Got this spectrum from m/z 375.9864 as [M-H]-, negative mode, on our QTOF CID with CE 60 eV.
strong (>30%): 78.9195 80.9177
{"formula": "C13H16BrNO5S", "fragments": "78.9195 Br-", "diagnostic_ions": "78.9195 = bromide", "smiles": "COc1ccc(Br)c(S(=O)(=O)N2CCCCC2C(=O)O)c1"}
